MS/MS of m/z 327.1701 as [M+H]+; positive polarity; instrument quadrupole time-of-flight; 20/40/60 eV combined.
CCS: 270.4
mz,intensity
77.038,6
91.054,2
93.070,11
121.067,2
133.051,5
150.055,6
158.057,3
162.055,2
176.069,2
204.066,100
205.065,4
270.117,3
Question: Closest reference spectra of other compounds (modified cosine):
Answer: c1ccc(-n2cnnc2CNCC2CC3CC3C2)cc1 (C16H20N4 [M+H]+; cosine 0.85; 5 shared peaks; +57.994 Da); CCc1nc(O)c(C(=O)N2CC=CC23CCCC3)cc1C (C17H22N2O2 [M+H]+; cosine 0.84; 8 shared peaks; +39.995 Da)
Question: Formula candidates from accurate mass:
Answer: C19H22N2O3 (-0.7 ppm), C15H18N8O (+7.6 ppm), C13H24F2N2O5 (-7.7 ppm), C19H22F4 (-9.0 ppm); 40 CHNOPSFCl formulas within 10 ppm
Question: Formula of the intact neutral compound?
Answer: C19H22N2O3
Question: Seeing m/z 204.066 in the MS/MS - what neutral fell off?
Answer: C8H13N
Question: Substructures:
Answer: amide; methoxy; benzene ring
Question: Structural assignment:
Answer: COc1ccc(NC(=O)C2CC3C=CC2C3)c(C(=O)NC2CC2)c1
